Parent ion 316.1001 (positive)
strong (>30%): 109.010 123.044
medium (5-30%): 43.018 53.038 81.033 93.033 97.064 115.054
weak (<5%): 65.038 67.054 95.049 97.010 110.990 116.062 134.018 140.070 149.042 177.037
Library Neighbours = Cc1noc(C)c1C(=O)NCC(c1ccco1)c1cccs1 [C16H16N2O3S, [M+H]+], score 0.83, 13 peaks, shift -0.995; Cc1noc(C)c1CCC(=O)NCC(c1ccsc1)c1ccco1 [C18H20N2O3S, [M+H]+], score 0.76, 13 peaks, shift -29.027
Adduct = [M+H]+
Candidate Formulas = C17H17NO3S (-0.3 ppm), C12H17F4NO2S (+3.8 ppm), C14H18FNO4S (-3.9 ppm); 25 CHNOPSFCl formulas within 5 ppm
Formula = C17H17NO3S
Precursor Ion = C17H18NO3S+
Smiles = Cc1cc(C(=O)NCC(c2ccsc2)c2ccco2)c(C)o1
Instrument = Orbitrap ID-X
Collision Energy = 60% (normalized)
